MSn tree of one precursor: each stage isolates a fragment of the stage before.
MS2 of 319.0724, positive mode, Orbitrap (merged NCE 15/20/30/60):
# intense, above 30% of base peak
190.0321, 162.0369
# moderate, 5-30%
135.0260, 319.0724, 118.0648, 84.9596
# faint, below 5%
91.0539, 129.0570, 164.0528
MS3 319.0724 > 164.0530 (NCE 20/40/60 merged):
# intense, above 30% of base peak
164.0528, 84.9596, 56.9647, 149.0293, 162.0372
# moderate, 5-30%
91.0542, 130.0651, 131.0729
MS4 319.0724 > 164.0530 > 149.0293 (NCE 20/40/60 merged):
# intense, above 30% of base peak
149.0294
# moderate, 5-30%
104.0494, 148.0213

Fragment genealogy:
C13H14F3N2O2S+ -(C4H4F3NO2)-> C9H10NS+ -(CH3)-> C8H7NS+
Q: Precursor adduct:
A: [M+H]+
Q: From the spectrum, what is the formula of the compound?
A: C13H13F3N2O2S
Q: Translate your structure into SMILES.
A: Cc1ccc(-c2c[nH]cc2C(=O)NCC(O)C(F)(F)F)s1
